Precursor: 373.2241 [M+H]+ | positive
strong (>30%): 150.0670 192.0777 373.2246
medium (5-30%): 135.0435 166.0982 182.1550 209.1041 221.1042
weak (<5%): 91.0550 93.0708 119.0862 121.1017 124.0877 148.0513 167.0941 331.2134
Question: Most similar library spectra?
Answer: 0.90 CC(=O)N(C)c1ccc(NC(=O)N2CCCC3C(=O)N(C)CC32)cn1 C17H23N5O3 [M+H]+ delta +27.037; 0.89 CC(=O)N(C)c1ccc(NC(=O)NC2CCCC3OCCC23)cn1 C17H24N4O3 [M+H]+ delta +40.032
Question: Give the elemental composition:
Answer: C20H28N4O3
Question: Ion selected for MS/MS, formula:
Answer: C20H29N4O3+
Question: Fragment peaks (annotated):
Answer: 331.2134 C18H27N4O2+, 221.1042 C10H13N4O2+, 209.1041 C9H13N4O2+, 192.0777 C9H10N3O2+, 182.1550 C11H20NO+, 166.0982 C8H12N3O+, 150.0670 C7H8N3O+, 135.0435 C8H7O2+
Question: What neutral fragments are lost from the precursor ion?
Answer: C2H2O (ketene) to 331.2134
Question: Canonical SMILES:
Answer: CC(=O)N(C)c1ccc(NC(=O)N2CC3(CCC3)C2C2CCOCC2)cn1
Question: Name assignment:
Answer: N-[6-(N-methylacetamido)pyridin-3-yl]-1-(oxan-4-yl)-2-azaspiro[3.3]heptane-2-carboxamide
Question: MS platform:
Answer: Bruker timsTOF Pro 2
Question: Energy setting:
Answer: stepped 20/40/60 eV
Question: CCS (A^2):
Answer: 198.7
